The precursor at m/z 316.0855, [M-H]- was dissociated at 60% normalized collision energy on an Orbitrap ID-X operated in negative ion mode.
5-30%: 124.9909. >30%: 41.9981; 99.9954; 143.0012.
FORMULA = C16H16ClN3O2
FRAGMENTS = 143.0012 C5H4ClN2O-, 124.9909 C5H2ClN2-, 99.9954 C4H3ClN-, 41.9981 CNO-
RDBE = 10
SMILES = O=C1CCC(NC(=O)c2cc(Cl)c[nH]2)C(c2ccccc2)N1
